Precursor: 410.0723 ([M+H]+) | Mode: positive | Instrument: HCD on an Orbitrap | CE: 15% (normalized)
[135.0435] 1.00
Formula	C18H19NO6S2
Fragments	135.0435 C8H7O2+
Diagnostic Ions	135.0435 = methylenedioxybenzyl or methoxybenzoyl
Groups	sulfone, secondary amine, benzene ring
Smiles	O=S1(=O)CC(NCc2ccc3c(c2)OCO3)C(S(=O)(=O)c2ccccc2)C1
